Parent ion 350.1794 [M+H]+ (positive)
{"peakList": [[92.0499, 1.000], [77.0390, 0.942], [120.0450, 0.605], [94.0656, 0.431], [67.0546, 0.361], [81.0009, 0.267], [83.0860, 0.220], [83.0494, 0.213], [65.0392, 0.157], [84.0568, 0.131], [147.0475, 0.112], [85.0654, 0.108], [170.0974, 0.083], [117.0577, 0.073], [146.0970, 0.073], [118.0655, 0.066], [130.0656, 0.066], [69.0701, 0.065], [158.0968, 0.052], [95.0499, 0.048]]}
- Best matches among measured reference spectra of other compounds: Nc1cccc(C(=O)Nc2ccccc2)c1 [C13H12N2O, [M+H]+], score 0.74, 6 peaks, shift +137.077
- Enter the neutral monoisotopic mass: 349.1712
- Formula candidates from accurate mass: C19H25ClFN3 (+0.1 ppm), C19H27NO3S (+2.7 ppm), C18H30Cl2FN (-5.2 ppm), C10H26F2N5O4P (+8.8 ppm); 37 CHNOPSFCl formulas within 10 ppm
- Which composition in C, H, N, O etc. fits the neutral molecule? C19H27NO3S
- Main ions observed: 120.0450 C7H6NO+; 94.0656 C6H8N+; 92.0499 C6H6N+; 83.0860 C6H11+; 83.0494 C5H7O+; 81.0009 CH5O2S+; 77.0390 C6H5+; 67.0546 C5H7+
- Which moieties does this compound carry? amide; sulfone; benzene ring
- Structure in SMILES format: CS(=O)(=O)CC1(CC(=O)N(c2ccccc2)C2CCCCC2)CC1
- Which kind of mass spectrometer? Bruker timsTOF Pro 2
- Energy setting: 60 eV
- Collision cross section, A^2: 182.4
